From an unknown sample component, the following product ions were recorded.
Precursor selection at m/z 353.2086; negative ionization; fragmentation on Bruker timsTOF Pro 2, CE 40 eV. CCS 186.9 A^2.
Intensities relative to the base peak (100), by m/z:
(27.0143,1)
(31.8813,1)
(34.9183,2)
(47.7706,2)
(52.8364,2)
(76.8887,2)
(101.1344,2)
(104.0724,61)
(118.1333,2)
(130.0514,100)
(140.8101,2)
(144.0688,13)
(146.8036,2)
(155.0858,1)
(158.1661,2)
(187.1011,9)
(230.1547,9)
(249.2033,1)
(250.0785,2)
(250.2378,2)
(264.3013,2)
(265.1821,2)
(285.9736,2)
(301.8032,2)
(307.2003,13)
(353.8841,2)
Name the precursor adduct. [M+HCOO]-
State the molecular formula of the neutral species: C17H28N2O3
Resolved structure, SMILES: COCC(O)CNC(=O)NC(c1ccccc1C)C(C)(C)C
